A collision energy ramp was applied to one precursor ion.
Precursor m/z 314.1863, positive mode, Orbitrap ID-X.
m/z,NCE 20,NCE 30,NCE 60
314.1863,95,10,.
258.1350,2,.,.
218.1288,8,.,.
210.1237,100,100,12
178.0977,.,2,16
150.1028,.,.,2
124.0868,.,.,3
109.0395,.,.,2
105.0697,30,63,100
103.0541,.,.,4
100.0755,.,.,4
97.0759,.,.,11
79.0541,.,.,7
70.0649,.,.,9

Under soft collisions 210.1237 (C10H16N3O2+) leads; under hard collisions 105.0697 (C8H9+) leads.
Adduct: [M+H]+
Formula: C18H23N3O2
Smiles: COCc1cc(=O)n(Cc2ccccc2C)c(N2CCCC2)n1
